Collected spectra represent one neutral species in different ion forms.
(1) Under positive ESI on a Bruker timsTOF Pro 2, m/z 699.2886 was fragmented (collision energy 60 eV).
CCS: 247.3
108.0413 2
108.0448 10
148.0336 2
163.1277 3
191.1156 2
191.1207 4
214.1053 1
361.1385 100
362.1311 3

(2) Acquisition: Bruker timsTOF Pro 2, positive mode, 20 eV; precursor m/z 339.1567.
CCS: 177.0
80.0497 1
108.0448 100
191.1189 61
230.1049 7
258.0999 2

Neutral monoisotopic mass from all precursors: 338.1497 from 699.2886 as [2M+Na]+; 338.1494 from 339.1567 as [M+H]+.
Best-fit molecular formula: C17H18N6O2. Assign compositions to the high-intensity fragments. from the [M+H]+ precursor, 230.1049 C11H12N5O+; 191.1189 C11H15N2O+; 108.0448 C6H6NO+. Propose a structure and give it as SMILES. Cn1cccc1C(=O)N1CCCCC1c1nc(-c2ncccn2)no1.
